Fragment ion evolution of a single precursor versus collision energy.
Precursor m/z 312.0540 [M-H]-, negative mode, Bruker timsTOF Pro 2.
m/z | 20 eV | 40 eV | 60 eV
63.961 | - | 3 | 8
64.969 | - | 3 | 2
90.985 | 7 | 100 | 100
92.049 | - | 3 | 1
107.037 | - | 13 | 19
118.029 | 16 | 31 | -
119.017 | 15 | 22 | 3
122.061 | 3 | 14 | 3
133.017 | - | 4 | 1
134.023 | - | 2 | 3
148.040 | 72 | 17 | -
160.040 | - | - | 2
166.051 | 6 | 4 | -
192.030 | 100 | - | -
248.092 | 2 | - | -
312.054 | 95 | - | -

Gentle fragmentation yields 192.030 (C9H6NO4-) as the main ion, while stronger fragmentation makes 90.985 (C2H3O2S-) the main ion.
fragments	192.030 C9H6NO4-, 148.040 C8H6NO2-, 122.061 C7H8NO-, 119.017 C4H7O2S-, 118.029 C7H4NO-, 90.985 C2H3O2S-
formula	C13H15NO6S
smiles	COc1cc(NC(=O)C2CCCS2(=O)=O)ccc1C(=O)O
name	4-(1,1-dioxo-1lambda6-thiolane-2-amido)-2-methoxybenzoic acid
